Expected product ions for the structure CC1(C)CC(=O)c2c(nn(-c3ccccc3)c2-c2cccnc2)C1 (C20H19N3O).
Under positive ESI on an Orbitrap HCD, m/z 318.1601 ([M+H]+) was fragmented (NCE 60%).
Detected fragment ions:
large (above 30% of base peak): 181.076 [C12H9N2+]; 233.095; 234.103 [C15H12N3+]; 246.102 [C16H12N3+]; 276.113 [C17H14N3O+]; 276.150 [C18H18N3+]; 284.118 [C19H14N3+]; 300.150 [C20H18N3+]; 318.160 [C20H20N3O+] | medium (5-30%): 207.092 [C14H11N2+]; 270.102 [C18H12N3+]; 288.113 [C18H14N3O+]
